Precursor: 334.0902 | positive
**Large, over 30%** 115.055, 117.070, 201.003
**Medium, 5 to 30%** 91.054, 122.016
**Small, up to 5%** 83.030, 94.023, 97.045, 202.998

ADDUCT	[M+H]+
FORMULA	C17H16FNO3S
PRECURSOR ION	C17H17FNO3S+
GROUPS	amide, sulfone, benzene ring, aryl fluoride
SMILES	CS(=O)(=O)c1ccc(F)c(C(=O)NCC2Cc3ccccc32)c1
NAME	N-({bicyclo[4.2.0]octa-1,3,5-trien-7-yl}methyl)-2-fluoro-5-methanesulfonylbenzamide
INSTRUMENT	Bruker timsTOF Pro 2
COLLISION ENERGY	40 eV
CCS	252.7
